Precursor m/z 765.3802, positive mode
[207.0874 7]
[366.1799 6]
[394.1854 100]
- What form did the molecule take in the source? [2M+Na]+
- Theoretical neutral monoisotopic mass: 371.1957
- Identify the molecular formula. C19H25N5O3
- Give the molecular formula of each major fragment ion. 394.1854 C19H25N5NaO3+
- Identity: 3-{1-[2-(5-methyl-1H-1,2,3,4-tetrazol-1-yl)-3-phenylpropanoyl]piperidin-3-yl}propanoic acid
- Inferred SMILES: Cc1nnnn1C(Cc1ccccc1)C(=O)N1CCCC(CCC(=O)O)C1
- Instrument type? Bruker timsTOF Pro 2
- CE: 40 eV
- CCS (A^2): 264.6
